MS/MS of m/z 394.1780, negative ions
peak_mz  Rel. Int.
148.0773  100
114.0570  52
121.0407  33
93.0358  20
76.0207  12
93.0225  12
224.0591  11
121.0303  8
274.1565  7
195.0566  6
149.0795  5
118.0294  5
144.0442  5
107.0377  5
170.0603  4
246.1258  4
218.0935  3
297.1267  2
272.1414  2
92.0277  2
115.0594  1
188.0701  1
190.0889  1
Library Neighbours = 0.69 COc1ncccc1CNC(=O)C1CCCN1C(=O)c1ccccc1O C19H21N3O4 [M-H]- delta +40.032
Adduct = [M-H]-
Formula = C22H25N3O4
Fragments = 274.1565 C15H20N3O2-; 195.0566 C12H7N2O-; 148.0773 C9H10NO-; 121.0407 C6H5N2O-; 121.0303 C7H5O2-; 93.0358 C6H5O-; 93.0225 C5H3NO-; 76.0207 C5H2N-
Rdbe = 12
Smiles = O=C(NCc1ccc(OCC2CC2)nc1)C1CCCN1C(=O)c1ccccc1O
Name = N-{[6-(cyclopropylmethoxy)pyridin-3-yl]methyl}-1-(2-hydroxybenzoyl)pyrrolidine-2-carboxamide
Instrument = Bruker timsTOF Pro 2
Collision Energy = 60 eV
Ccs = 203.0
